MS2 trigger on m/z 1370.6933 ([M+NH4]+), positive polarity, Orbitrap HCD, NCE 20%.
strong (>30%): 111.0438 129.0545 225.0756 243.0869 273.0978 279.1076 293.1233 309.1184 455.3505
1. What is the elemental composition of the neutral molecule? C64H104O30
2. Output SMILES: CC1OC(OC2C(OC3CCC4(C)C(CCC5(C)C4CC=C4C6CC(C)(C)CCC6(C(=O)OC6OCC(O)C(O)C6OC6OC(C)C(OC7OC(CO)C(O)C(O)C7O)C(O)C6O)C(O)CC45C)C3(C)C)OC(CO)C(OC3OCC(O)C(O)C3O)C2O)C(O)C(O)C1O
